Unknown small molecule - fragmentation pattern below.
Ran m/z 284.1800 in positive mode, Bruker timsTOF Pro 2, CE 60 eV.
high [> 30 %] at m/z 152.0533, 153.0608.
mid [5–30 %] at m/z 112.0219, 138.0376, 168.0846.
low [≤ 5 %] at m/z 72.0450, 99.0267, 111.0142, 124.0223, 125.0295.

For [M+H]+ the neutral molecule weighs 284.1800 - 1.0073 = 283.1727.
Candidates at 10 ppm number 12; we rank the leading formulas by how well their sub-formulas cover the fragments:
C14H25N3OS +3.1 ppm, 100%
C7H22FN9S +8.6 ppm, 85%
C11H23F2N3O3 +7.0 ppm, 1%
C16H23F2NO -7.2 ppm, 1%
C16H26ClNO +8.6 ppm, 1%
Fragment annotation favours C14H25N3OS, with a +3.1 ppm error and RDBE of 4.
Explained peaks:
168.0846 C9H14NS+, loss of C5H12N2O
153.0608 C8H11NS+, loss of C6H15N2O
152.0533 C8H10NS+, loss of C6H16N2O
138.0376 C7H8NS+, loss of C7H18N2O
125.0295 C6H7NS+, loss of C8H19N2O
112.0219 C5H6NS+, loss of C9H20N2O
Substructure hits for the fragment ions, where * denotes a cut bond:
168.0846 *C(C)c1nc(C(C)(C)C)cs1
138.0376 *c1nc(C(C)(C)C)cs1
112.0219 *c1csc(C(*)C)n1
Verdict: CCN(CC)C(=O)NC(C)c1nc(C(C)(C)C)cs1 (formula C14H25N3OS).
